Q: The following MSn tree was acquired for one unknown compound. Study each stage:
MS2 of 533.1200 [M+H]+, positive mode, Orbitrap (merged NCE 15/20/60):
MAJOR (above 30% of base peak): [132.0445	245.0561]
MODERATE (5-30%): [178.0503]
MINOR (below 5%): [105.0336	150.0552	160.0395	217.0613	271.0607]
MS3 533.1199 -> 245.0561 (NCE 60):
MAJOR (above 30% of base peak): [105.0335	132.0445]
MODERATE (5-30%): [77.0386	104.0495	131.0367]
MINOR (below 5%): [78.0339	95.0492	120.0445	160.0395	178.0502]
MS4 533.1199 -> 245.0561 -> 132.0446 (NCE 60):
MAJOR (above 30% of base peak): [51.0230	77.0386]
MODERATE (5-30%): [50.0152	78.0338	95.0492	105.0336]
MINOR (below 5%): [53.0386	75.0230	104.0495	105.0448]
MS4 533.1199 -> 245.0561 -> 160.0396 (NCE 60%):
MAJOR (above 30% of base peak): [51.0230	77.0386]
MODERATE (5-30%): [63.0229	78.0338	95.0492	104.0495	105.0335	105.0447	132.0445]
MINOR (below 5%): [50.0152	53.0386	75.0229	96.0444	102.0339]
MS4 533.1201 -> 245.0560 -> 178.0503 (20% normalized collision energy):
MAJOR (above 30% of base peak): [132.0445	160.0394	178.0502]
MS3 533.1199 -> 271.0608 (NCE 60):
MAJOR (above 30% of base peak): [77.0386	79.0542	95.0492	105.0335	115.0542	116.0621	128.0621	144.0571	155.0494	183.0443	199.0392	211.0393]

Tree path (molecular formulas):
C27H21N2O10+ -(C15H12O6)-> C12H9N2O4+ -(C4H3NO3)-> C8H6NO+
C27H21N2O10+ -(C15H12O6)-> C12H9N2O4+ -(C3H3NO2)-> C9H6NO2+
C27H21N2O10+ -(C15H12O6)-> C12H9N2O4+ -(C3HNO)-> C9H8NO3+
C27H21N2O10+ -(C12H10N2O5)-> C15H11O5+
Suggest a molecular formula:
C27H20N2O10
Which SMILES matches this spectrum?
COc1ccc(C(=O)OC2C=COC=C3C=C4C(=O)N(C)C(=O)C(=O)N4C32)cc1Oc1cc(C=O)ccc1O
Molecule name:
Dethiosecoemestrin
Name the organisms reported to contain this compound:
Aspergillus striatus, Aspergillus foveolatus
